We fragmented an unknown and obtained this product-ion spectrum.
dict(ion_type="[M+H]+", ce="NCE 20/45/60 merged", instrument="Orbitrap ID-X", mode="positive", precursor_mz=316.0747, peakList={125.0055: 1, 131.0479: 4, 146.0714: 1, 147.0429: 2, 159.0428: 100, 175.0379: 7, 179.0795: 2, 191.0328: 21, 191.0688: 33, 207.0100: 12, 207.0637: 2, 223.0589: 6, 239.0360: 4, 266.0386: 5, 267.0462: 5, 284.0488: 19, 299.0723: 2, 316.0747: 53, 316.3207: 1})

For [M+H]+ the neutral molecule weighs 316.0747 - 1.0073 = 315.0674.
Candidates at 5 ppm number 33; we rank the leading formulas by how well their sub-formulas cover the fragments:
C15H13N3O3S -1.1 ppm, 97%
C7H15ClFN7O2S -2.0 ppm, 97%
C7H14F5N3O3S -0.6 ppm, 96%
C12H11F2N3O5 +2.4 ppm, 92%
Coverage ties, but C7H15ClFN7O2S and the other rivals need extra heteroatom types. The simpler C15H13N3O3S is right (-1.1 ppm; RDBE 11).
Can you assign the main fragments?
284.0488 C14H10N3O2S+, loss of methanol (CH4O)
267.0462 C14H9N3OS+, loss of CH5O2
266.0386 C14H8N3OS+, loss of CH6O2
239.0360 C9H9N3O3S+, loss of C6H5
191.0688 C9H9N3O2+, loss of C6H5OS
159.0428 C8H5N3O+, loss of C7H9O2S
131.0479 C7H5N3+, loss of C8H9O3S
Substructures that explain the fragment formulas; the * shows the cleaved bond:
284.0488 *C(=O)Nc1nc2ccc([S+]([O-])c3ccccc3)cc2[nH]1
267.0462 *C(=O)Nc1nc2ccc([S+](*)c3ccccc3)cc2[nH]1
266.0386 *C(=O)Nc1nc2ccc([S+](*)c3ccccc3)cc2[nH]1
239.0360 *[S+]([O-])c1ccc2nc(NC(=O)OC)[nH]c2c1
Best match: [2-(methoxycarbonylamino)-1H-benzimidazol-5-yl]-oxido-phenylsulfanium (C15H13N3O3S), SMILES COC(=O)Nc1nc2ccc([S+]([O-])c3ccccc3)cc2[nH]1
Predicted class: Organoheterocyclic compounds > Benzimidazoles
